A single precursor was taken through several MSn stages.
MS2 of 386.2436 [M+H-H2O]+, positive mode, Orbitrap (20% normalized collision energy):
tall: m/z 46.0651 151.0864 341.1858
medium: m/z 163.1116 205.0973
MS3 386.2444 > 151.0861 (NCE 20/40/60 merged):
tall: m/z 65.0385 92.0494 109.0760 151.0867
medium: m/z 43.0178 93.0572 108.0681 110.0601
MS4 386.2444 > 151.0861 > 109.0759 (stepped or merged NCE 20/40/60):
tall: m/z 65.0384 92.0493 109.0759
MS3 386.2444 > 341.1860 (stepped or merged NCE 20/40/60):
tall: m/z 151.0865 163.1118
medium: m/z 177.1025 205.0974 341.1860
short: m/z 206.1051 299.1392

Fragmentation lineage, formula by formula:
C22H32N3O3+ -(C14H21NO2)-> C8H11N2O+ -(C2H2O)-> C6H9N2+
C22H32N3O3+ -(C2H7N)-> C20H25N2O3+
FORMULA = C22H33N3O4
NAME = PROPAN-2-YL 2,4-DIMETHYL-5-{4-[2-OXO-2-(PYRROLIDIN-1-YL)ETHYL]PIPERIDINE-1-CARBONYL}-1H-PYRROLE-3-CARBOXYLATE
SMILES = Cc1[nH]c(C(=O)N2CCC(CC(=O)N3CCCC3)CC2)c(C)c1C(=O)OC(C)C
